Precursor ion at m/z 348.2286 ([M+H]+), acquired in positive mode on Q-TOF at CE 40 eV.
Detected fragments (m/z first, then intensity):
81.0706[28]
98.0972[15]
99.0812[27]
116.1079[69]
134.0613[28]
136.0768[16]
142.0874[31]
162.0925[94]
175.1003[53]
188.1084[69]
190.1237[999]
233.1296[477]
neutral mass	347.2209
precursor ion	C19H30N3O3+
fragments	233.1296 C13H17N2O2+, 190.1237 C12H16NO+, 188.1084 C12H14NO+, 162.0925 C10H12NO+, 116.1079 C6H14NO+
formula	C19H29N3O3
rdbe	7
groups	alcohol; methoxy; aniline nitrogen; urea; benzene ring; piperidine; pyrrolidine
smiles	COc1cccc(N2CCCC(NC(=O)N3CCC(C)C3CO)C2)c1
